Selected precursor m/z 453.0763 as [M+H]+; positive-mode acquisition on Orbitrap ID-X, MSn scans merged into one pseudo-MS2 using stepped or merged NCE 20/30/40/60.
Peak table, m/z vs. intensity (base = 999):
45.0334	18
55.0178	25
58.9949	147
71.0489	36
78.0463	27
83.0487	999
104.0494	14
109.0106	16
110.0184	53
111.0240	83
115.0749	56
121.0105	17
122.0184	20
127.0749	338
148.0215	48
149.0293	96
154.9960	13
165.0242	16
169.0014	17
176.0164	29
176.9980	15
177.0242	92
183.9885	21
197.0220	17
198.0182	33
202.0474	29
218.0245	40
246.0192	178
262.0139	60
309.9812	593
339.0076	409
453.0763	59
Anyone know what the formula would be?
C17H19F3N2O5S2
Give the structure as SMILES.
Cc1sc(C)c(S(=O)(=O)N2CCC3(CC2)OCCO3)c1-c1cc(C(F)(F)F)on1
